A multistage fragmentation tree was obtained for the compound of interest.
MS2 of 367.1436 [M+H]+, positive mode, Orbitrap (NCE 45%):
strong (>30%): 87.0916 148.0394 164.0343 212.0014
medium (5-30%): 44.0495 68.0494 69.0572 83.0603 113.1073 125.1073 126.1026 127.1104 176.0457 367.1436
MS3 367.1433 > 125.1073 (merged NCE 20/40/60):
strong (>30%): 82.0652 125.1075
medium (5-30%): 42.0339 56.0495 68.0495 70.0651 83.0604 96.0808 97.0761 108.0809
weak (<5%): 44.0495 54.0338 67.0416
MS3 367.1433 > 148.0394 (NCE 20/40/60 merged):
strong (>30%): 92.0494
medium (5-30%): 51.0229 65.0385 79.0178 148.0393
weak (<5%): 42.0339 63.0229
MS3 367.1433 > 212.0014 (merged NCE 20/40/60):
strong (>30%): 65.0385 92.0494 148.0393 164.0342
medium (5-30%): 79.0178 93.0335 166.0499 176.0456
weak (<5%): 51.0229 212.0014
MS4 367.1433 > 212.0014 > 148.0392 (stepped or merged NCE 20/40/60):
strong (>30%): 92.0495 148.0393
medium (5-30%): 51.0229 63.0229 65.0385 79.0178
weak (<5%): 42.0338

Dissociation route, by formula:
C16H23N4O4S+ -(C9H10N2O4S)-> C7H13N2+
C16H23N4O4S+ -(C8H17N3O2S)-> C8H6NO2+
C16H23N4O4S+ -(C8H17N3)-> C8H6NO4S+ -(O2S)-> C8H6NO2+
{"formula": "C16H22N4O4S", "smiles": "Cn1c(=O)oc2cc(S(=O)(=O)N3CCC(N4CCNCC4)C3)ccc21"}
